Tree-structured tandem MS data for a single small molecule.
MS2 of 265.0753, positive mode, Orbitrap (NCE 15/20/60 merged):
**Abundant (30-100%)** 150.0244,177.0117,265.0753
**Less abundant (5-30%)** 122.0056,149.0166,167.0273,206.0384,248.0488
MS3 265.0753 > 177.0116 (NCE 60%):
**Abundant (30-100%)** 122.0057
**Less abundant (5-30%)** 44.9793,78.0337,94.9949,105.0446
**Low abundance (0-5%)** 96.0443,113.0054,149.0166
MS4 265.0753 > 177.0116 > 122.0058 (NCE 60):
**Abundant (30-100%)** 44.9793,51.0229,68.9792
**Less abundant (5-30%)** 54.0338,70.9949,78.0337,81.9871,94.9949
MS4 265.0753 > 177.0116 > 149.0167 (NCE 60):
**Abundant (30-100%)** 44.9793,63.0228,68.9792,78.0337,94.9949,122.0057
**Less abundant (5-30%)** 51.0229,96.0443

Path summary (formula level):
C11H13N4O2S+ -(C3H8N2O)-> C8H5N2OS+ -(C2HNO)-> C6H4NS+
C11H13N4O2S+ -(C3H8N2O)-> C8H5N2OS+ -(CO)-> C7H5N2S+
1. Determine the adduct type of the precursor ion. [M+H]+
2. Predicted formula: C11H12N4O2S
3. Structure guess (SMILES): NC(=O)CCNC(=O)c1ccc2nc(N)sc2c1
